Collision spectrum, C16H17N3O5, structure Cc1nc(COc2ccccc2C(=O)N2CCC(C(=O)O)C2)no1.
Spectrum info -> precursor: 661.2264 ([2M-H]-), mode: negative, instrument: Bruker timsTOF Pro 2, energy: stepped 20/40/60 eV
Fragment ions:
30-100%: 330.110 [C16H16N3O5-]. 5-30%: 190.087 [C11H12NO2-],234.077 [C12H12NO4-]. 0-5%: 114.056 [C5H8NO2-].
Ion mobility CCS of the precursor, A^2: 241.8
